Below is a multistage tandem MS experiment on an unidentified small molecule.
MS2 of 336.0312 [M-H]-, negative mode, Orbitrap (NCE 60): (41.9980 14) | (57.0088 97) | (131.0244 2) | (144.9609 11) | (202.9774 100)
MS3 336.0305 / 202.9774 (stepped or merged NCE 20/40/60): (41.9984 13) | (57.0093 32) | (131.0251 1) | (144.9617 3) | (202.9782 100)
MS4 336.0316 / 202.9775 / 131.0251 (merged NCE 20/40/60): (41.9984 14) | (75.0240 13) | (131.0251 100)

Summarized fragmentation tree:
C15H12Cl2N3O2-, minus C8H7NO gives C7H5Cl2N2O-, minus Cl2H2 gives C7H3N2O-
1. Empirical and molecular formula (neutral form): C15H13Cl2N3O2
2. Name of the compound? 2-(3,4-dichlorobenzoyl)-N-(3-methylphenyl)hydrazinecarboxamide
3. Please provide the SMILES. Cc1cccc(NC(=O)NNC(=O)c2ccc(Cl)c(Cl)c2)c1
